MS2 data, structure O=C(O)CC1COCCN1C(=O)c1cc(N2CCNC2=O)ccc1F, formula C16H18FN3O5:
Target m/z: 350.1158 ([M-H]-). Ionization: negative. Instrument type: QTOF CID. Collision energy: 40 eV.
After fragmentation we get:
111.0364/0.057
136.0570/0.033 C8H7FN-
159.0565/0.357 C9H7N2O-
179.0629/1.000 C9H8FN2O-
